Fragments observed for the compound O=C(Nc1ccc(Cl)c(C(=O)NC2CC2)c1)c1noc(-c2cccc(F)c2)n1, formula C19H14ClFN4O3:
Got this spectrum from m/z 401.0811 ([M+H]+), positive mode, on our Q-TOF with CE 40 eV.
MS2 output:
INTENSE, >30%: 179.9855 | MODERATE, 5-30%: 123.0243 / 123.9953 [C6H3ClN+] / 151.9902 [C7H3ClNO+]
Collision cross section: 200.2
